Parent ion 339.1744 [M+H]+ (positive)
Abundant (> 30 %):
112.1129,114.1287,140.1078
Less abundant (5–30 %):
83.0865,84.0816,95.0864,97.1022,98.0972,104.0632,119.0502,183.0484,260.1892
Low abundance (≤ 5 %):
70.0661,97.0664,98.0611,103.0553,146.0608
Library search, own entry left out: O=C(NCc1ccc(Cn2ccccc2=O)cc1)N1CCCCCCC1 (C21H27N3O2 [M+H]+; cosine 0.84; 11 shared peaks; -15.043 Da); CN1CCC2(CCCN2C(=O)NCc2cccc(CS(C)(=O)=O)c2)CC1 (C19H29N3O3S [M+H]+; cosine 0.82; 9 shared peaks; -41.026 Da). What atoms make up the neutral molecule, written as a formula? C17H26N2O3S. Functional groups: sulfone; urea; benzene ring. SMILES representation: CC1CCCN(C(=O)NCc2cccc(CS(C)(=O)=O)c2)CC1. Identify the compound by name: N-{[3-(methanesulfonylmethyl)phenyl]methyl}-4-methylazepane-1-carboxamide. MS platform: Bruker timsTOF Pro 2. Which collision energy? 40 eV. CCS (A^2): 172.2.
